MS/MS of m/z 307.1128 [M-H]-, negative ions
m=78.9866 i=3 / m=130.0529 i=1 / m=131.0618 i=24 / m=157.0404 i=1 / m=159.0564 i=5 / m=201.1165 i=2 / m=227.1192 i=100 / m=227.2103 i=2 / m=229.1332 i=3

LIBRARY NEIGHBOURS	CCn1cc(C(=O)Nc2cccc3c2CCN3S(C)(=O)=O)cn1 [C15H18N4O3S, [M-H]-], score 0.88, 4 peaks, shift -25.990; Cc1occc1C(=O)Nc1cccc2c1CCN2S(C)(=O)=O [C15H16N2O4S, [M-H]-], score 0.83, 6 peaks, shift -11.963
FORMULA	C15H20N2O3S
FRAGMENTS	227.1192 C14H15N2O-, 159.0564 C9H7N2O-, 131.0618 C8H7N2-
RDBE	7
SMILES	c1ccc(NC(=O)C(C)C2CC2)c2c1N(S(C)(=O)=O)CC2
INSTRUMENT	Bruker timsTOF Pro 2
COLLISION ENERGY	40 eV
CCS	173.3
